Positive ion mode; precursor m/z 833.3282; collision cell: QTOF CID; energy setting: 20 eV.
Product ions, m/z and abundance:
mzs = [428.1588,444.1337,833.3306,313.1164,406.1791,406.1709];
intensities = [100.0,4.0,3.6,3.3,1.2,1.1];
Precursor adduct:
[2M+Na]+
Molecular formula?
C23H23N3O4
Which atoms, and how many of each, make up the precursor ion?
C46H46N6NaO8+
Assigned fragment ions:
428.1588 C23H23N3NaO4+
Annotated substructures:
amide; imide; benzene ring
Compound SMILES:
CC(C)(C(=O)Nc1ccccc1)N(C(=O)CN1C(=O)c2ccccc2C1=O)C1CC1
